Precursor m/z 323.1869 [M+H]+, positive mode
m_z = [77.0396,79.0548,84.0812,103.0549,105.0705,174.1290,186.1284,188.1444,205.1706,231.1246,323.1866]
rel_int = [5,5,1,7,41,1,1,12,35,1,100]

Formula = C19H22N4O
Precursor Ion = C19H23N4O+
Fragments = 205.1706 C13H21N2+, 188.1444 C13H18N+, 105.0705 C8H9+, 103.0549 C8H7+, 79.0548 C6H7+, 77.0396 C6H5+
Name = 4-cyano-N-{[1-(2-phenylethyl)pyrrolidin-3-yl]methyl}-1H-pyrrole-2-carboxamide
Smiles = N#Cc1c[nH]c(C(=O)NCC2CCN(CCc3ccccc3)C2)c1
Instrument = Bruker timsTOF Pro 2
Collision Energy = 20/40/60 eV combined
Ccs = 188.0
